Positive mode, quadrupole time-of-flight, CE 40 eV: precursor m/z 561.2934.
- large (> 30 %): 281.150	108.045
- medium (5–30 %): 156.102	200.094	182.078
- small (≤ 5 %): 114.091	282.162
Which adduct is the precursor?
[2M+H]+
Which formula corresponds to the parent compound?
C14H20N2O4
For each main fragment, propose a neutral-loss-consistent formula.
281.150 C14H21N2O4+, 156.102 C8H14NO2+, 114.091 C6H12NO+, 108.045 C6H6NO+
Determine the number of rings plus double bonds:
6
Candidate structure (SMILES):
Cn1cccc1C(=O)N(CCC(=O)O)CC1CCCO1
